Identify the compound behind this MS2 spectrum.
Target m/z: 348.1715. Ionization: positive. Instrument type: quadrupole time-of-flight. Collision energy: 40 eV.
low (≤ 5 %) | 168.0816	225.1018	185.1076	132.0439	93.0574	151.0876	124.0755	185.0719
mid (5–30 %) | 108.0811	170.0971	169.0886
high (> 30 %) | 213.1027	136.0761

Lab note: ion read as [M+H]+, so M = 348.1715 - 1.0073 = 347.1642 Da.
Of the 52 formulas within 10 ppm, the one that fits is C21H21N3O2 (+2.4 ppm, RDBE 13).
With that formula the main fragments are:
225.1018 C14H13N2O+, loss of C7H9NO
213.1027 C13H13N2O+, loss of C8H9NO
185.1076 C12H13N2+, loss of C9H9NO2
170.0971 C12H12N+, loss of C9H10N2O2
169.0886 C12H11N+, loss of C9H11N2O2
168.0816 C12H10N+, loss of C9H12N2O2
136.0761 C8H10NO+, loss of C13H12N2O
132.0439 C8H6NO+, loss of C13H16N2O
108.0811 C7H10N+, loss of C14H12N2O2
Cleavage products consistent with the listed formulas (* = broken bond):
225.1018 *CNC(=O)c1cc(C2CC2)nc2ccccc12
213.1027 *NC(=O)c1cc(C2CC2)nc2ccccc12
170.0971 *c1cc(C2CC2)nc2ccccc12
169.0886 *c1cc(C2CC2)nc2ccccc12
Compound: 2-cyclopropyl-N-[(4,6-dimethyl-2-oxo-1,2-dihydropyridin-3-yl)methyl]quinoline-4-carboxamide. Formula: C21H21N3O2. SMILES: C1(c2cc(C(=O)NCc3c(C)cc(C)[nH]c3=O)c3ccccc3n2)CC1.
